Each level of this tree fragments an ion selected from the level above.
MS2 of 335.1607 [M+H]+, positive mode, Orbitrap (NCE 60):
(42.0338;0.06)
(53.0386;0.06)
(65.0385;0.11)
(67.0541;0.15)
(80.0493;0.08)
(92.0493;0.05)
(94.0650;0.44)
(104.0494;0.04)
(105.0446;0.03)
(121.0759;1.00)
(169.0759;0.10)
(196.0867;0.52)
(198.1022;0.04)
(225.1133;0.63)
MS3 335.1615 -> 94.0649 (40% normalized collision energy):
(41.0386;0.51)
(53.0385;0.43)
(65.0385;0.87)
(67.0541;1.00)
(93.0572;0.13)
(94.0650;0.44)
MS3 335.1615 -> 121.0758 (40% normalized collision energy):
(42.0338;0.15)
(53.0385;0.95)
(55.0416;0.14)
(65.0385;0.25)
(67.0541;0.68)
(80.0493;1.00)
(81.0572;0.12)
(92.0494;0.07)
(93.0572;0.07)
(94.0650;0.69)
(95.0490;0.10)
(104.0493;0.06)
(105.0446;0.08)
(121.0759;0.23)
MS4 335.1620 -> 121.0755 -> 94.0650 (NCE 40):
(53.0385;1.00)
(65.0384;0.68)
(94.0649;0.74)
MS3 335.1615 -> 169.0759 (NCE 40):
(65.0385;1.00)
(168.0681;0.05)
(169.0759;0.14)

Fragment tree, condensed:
C18H19N6O+ -(C11H10N4O)-> C7H9N2+ -(CHN)-> C6H8N+
1. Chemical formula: C18H18N6O
2. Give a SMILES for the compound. c1cncc(-c2nc3c(c(NCc4nc(C5CC5)no4)n2)CCC3)c1
